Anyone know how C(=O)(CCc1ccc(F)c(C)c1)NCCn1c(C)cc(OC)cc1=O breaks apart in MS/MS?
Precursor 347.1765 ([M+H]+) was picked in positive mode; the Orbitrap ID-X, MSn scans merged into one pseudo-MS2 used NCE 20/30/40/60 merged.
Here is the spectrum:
pico 77.0385 intens. 13 | pico 95.0491 intens. 10 | pico 103.0541 intens. 13 | pico 123.0604 intens. 100 | pico 140.0706 intens. 18 | pico 166.0863 intens. 29 | pico 208.1133 intens. 96 | pico 347.1770 intens. 10
